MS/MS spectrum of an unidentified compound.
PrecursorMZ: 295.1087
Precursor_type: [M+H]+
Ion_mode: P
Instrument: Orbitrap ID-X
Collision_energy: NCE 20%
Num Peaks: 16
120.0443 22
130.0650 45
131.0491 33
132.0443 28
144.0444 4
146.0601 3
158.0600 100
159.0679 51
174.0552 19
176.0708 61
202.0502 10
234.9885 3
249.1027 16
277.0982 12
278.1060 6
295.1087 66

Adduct [M+H]+ -> M = 295.1087 - 1.0073 = 294.1014 Da
5 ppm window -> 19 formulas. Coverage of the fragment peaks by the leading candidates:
C14H15FN2O4 -0.5 ppm, 99%
C10H14N8OS +1.0 ppm, 95%
C17H14N2O3 +3.3 ppm, 99%
Candidate C17H14N2O3 preferred (+3.3 ppm, RDBE 12); candidates such as C14H15FN2O4 achieve the same coverage only with more heteroatom kinds.
What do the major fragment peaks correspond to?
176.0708 C10H10NO2+, loss of C7H5NO
159.0679 C10H9NO+, loss of C7H6NO2
158.0600 C10H8NO+, loss of C7H7NO2
131.0491 C9H7O+, loss of C8H8N2O2
130.0650 C9H8N+, loss of C8H7NO3
Which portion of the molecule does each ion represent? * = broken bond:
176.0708 *C12CC1C(=NO)c1ccccc1O2
159.0679 *C1CC1(*)C(=O)Nc1ccccc1
Class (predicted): 1-benzopyrans
The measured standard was PHCCC (C17H14N2O3), SMILES O=C(Nc1ccccc1)C12CC1C(=NO)c1ccccc1O2.
